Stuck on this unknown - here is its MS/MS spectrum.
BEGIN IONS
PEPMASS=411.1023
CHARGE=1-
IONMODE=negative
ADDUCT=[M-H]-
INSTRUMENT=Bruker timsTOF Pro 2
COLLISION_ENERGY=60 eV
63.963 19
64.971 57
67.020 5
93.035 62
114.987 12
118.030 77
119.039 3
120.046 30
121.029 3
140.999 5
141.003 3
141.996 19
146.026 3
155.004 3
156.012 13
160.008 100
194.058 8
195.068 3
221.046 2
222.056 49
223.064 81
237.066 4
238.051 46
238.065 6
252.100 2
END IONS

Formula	C21H20N2O5S
Smiles	O=C(NC1CCOc2ccccc21)c1cccc(S(=O)(=O)NCc2ccco2)c1
